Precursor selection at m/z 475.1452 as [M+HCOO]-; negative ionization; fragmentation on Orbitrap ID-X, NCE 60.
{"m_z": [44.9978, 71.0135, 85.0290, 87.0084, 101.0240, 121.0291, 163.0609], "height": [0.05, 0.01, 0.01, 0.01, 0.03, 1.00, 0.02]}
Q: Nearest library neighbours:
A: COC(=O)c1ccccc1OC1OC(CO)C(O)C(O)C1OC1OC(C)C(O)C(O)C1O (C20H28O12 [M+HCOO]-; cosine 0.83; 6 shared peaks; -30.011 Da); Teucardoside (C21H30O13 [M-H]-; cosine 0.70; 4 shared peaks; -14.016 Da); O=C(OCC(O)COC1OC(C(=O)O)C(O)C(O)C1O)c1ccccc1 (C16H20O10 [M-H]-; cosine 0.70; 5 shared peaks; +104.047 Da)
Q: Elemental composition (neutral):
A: C19H26O11
Q: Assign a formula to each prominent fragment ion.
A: 121.0291 C7H5O2-; 44.9978 CHO2-
Q: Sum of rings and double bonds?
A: 7
Q: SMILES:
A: c1ccc(C(=O)OCC2OC(OC3COC(CO)C(O)C3O)C(O)C(O)C2O)cc1
